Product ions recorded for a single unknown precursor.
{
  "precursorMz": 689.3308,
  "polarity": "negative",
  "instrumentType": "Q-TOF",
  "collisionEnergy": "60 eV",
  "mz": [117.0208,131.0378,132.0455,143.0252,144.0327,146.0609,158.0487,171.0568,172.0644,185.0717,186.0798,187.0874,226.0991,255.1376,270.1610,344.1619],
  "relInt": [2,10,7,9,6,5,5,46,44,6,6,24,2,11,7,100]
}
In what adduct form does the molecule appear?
[2M-H]-
Formula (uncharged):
C18H23N3O4
Output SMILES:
COc1ccc(CN2CCN(C3(C(=O)O)CCOC3)CC2)cc1C#N
